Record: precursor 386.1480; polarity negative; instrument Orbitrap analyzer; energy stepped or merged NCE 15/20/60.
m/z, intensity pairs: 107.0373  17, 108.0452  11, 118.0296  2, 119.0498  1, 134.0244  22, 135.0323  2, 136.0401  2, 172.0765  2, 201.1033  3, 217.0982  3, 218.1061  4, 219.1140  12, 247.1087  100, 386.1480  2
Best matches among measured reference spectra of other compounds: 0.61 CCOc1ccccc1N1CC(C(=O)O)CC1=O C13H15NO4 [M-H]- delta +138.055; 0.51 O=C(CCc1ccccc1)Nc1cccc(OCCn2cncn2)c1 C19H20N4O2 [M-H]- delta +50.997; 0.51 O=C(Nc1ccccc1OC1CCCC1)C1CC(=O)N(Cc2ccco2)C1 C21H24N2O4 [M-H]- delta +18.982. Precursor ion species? [M-H]-. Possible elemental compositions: C11H27ClN7O4P (+0.5 ppm), C19H17N9O (-0.9 ppm), C24H19F2N3 (+1.5 ppm), C18H21N5O5 (+2.6 ppm); 43 CHNOPSFCl formulas within 5 ppm. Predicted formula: C18H21N5O5. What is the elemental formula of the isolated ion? C18H20N5O5-. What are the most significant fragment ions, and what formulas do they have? 247.1087 C13H15N2O3-, 219.1140 C12H15N2O2-, 134.0244 C7H4NO2-. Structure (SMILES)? Cc1noc(CNC(=O)N2CCC(C(=O)Nc3ccc4c(c3)OCO4)CC2)n1.
